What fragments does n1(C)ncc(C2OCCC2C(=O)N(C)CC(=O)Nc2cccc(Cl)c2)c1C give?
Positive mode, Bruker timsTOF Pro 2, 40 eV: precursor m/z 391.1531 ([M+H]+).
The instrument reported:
M/Z, intensity [%], label
97.029, 100, C5H5O2+
109.077, 9, C6H9N2+
112.076, 7, C6H10NO+
123.056, 10, C6H7N2O+
123.092, 3, C7H11N2+
137.108, 7, C8H13N2+
140.071, 18, C7H10NO2+
147.092, 18, C9H11N2+
165.103, 14, C9H13N2O+
167.118, 2, C9H15N2O+
168.066, 20, C8H10NO3+
175.087, 6, C10H11N2O+
193.098, 41, C10H13N2O2+
